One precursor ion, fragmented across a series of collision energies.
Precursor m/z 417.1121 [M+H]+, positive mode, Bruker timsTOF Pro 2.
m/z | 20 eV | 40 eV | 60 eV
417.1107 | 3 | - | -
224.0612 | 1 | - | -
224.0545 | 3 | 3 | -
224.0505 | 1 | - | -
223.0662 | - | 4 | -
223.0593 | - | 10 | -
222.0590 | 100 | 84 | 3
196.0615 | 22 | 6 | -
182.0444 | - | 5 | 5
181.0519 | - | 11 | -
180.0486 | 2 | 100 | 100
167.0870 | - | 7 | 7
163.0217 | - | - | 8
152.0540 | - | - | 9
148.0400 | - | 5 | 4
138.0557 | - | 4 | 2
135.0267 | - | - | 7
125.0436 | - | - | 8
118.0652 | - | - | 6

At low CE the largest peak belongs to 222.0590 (C11H12NO2S+); by high CE, 180.0486 (C9H10NOS+) is largest.
Can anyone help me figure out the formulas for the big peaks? 222.0590 C11H12NO2S+, 196.0615 C9H10NO4+, 180.0486 C9H10NOS+
Molecular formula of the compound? C20H20N2O6S
Give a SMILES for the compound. c12ccc(NC(=O)COC(=O)c3c(NC(C)=O)sc4c3CCCC4)cc1OCO2
